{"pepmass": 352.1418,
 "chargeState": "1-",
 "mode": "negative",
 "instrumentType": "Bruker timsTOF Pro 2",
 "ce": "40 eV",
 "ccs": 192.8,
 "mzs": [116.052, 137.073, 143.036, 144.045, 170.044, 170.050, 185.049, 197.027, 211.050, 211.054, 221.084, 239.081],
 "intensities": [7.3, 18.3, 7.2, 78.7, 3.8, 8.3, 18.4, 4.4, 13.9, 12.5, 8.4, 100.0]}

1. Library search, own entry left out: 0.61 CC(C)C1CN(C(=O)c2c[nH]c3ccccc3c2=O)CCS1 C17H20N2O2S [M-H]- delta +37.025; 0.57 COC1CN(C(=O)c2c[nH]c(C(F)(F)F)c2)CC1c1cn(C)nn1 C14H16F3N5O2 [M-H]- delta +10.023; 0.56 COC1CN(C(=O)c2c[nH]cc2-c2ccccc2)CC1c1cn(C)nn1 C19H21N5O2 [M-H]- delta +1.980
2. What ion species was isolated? [M-H]-
3. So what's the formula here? C18H19N5O3
4. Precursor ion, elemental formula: C18H18N5O3-
5. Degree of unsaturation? 12
6. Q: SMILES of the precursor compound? COC1CN(C(=O)c2cc(O)nc3ccccc23)CC1c1cn(C)nn1
